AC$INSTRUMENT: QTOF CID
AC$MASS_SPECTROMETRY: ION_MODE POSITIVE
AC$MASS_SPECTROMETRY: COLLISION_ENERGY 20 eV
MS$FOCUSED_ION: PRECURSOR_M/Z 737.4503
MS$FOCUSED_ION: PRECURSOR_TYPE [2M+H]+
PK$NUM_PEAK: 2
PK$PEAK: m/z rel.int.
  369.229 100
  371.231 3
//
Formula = C21H28N4O2
